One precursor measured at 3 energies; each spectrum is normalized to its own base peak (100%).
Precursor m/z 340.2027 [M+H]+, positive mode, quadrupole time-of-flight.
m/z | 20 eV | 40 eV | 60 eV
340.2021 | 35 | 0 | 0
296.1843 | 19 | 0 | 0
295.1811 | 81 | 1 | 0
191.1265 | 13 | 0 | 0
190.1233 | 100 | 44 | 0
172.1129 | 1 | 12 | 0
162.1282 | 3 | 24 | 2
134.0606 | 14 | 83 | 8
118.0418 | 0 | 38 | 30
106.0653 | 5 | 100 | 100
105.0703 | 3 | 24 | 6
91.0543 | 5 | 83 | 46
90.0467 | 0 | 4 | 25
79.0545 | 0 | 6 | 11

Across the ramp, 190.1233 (C12H16NO+) is the base peak at the low end and 106.0653 (C7H8N+) at the high end.
1. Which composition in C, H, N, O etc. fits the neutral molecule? C20H25N3O2
2. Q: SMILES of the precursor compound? CCC(C)NC(=O)c1ccc(CNC(C(N)=O)c2ccccc2)cc1
